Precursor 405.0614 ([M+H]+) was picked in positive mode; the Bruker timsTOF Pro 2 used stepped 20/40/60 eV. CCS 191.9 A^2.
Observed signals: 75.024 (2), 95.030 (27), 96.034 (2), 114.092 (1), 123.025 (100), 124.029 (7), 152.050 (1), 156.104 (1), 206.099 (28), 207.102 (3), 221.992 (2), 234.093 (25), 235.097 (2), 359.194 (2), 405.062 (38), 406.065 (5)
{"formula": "C19H18BrFN2O2", "smiles": "O=C(Nc1ccc(Br)cc1)C1CCN(C(=O)c2ccc(F)cc2)CC1"}
